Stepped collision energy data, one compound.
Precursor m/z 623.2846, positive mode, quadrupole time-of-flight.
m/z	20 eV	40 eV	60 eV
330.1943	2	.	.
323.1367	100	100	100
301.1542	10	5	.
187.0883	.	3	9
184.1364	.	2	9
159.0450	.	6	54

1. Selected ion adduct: [2M+Na]+
2. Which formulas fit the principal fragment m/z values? 323.1367 C17H20N2NaO3+, 159.0450 C10H7O2+
3. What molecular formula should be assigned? C17H20N2O3
4. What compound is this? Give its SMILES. Cc1oc2ccccc2c1C(=O)N(C)C1CCCCNC1=O
